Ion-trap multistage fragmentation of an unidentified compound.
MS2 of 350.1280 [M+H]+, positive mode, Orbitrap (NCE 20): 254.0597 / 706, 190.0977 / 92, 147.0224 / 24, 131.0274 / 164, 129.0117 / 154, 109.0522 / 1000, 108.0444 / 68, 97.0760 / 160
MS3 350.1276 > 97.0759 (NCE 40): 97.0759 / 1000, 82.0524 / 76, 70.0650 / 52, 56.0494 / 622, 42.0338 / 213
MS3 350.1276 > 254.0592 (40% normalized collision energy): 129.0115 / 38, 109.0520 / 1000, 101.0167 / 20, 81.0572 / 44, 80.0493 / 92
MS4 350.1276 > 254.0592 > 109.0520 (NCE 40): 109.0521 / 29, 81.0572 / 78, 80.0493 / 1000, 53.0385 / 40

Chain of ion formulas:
C15H20N5O3S+ -(C10H11N3O3S)-> C5H9N2+
C15H20N5O3S+ -(C5H8N2)-> C10H12N3O3S+ -(C4H5N2O2S)-> C6H7NO+
1. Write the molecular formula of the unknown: C15H19N5O3S
2. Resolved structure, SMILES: Cc1cc(C)n(C(CNS(=O)(=O)c2cn(C)cn2)c2ccco2)n1
